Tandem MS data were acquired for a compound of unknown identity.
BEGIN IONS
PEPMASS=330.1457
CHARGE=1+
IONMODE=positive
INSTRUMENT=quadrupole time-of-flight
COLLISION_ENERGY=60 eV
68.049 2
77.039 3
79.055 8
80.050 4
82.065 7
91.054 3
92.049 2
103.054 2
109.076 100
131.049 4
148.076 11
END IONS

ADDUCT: [M+H]+
FORMULA: C17H19N3O4
SMILES: Cc1cc(C)n(CC(=O)N2CCOc3ccccc3C2C(=O)O)n1
